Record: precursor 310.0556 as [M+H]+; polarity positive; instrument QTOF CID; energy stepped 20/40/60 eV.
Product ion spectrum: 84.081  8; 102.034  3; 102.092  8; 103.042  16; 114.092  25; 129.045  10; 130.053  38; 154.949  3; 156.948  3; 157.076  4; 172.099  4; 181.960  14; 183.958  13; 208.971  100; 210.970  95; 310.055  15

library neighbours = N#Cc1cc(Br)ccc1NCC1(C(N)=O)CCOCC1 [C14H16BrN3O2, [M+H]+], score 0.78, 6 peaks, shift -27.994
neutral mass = 309.0477
formula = C13H16BrN3O
precursor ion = C13H17BrN3O+
fragments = 208.971 C8H6BrN2+; 130.053 C8H6N2+; 114.092 C6H12NO+
groups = amide; aniline nitrogen; nitrile; benzene ring; aryl bromide
smiles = c1(Br)ccc(NCC(C)(C)C(=O)NC)c(C#N)c1
